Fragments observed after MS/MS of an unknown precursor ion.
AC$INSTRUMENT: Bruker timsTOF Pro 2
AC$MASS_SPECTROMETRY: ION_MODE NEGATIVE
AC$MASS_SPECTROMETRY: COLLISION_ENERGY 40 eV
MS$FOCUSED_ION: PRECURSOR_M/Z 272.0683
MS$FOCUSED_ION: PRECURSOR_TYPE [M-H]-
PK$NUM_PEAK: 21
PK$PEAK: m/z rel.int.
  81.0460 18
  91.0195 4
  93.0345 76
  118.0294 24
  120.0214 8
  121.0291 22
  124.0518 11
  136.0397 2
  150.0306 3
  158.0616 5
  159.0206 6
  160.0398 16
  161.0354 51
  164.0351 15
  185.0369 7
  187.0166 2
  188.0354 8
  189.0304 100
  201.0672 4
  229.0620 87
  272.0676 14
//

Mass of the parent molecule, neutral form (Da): 273.0750
Elemental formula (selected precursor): C13H10N3O4-
Major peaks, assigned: 229.0620 C12H9N2O3-; 118.0294 C7H4NO-; 93.0345 C6H5O-
Formula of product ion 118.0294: C7H4NO-
Neutral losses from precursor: CHNO (isocyanic acid) to 229.0620
What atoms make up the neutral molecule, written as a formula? C13H11N3O4
RDBE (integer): 10
Functional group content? amide, benzene ring, pyrimidine
Proposed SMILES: Cc1cc(NC(=O)c2ccc3c(c2)OCO3)nc(=O)[nH]1
Name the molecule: N-(6-methyl-2-oxo-1,2-dihydropyrimidin-4-yl)-1,3-dioxaindane-5-carboxamide
